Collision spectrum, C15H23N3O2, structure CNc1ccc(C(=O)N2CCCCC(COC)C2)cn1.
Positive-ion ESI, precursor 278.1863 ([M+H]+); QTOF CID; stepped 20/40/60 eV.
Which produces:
68.050; 4 (C4H6N+) | 78.034; 3 (C5H4N+) |
80.050; 21 (C5H6N+) | 102.055; 5 |
106.029; 2 (C6H4NO+) | 107.061; 12 (C6H7N2+) |
110.097; 6 (C7H12N+) | 128.071; 3 (C6H10NO2+) |
135.056; 100 (C7H7N2O+) | 137.071; 9 (C7H9N2O+) |
138.092; 21 (C8H12NO+) | 164.082; 3 (C8H10N3O+) |
170.119; 22 (C9H16NO2+) | 278.187; 58 (C15H24N3O2+)
